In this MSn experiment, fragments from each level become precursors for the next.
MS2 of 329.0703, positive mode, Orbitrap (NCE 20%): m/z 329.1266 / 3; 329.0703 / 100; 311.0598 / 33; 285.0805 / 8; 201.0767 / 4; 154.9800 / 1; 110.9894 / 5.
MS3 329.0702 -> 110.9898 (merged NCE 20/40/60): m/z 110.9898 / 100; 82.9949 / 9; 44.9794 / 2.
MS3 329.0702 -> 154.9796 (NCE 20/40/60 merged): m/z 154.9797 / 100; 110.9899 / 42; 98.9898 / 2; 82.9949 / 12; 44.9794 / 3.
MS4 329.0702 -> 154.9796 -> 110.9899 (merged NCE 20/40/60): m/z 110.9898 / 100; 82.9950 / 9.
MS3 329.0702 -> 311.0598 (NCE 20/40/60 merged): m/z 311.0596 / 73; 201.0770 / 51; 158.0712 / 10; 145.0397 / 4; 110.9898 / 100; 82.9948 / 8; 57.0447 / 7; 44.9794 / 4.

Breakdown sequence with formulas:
C15H13N4O3S+ -(C10H10N4O2)-> C5H3OS+
C15H13N4O3S+ -(C9H10N4)-> C6H3O3S+ -(CO2)-> C5H3OS+
C15H13N4O3S+ -(H2O)-> C15H11N4O2S+
ADDUCT	[M+H]+
FORMULA	C15H12N4O3S
SMILES	Cc1nc(-c2cccc(NC(=O)c3ccc(C(=O)O)s3)c2)n[nH]1
NAME	5-{[3-(5-methyl-1H-1,2,4-triazol-3-yl)phenyl]carbamoyl}thiophene-2-carboxylic acid
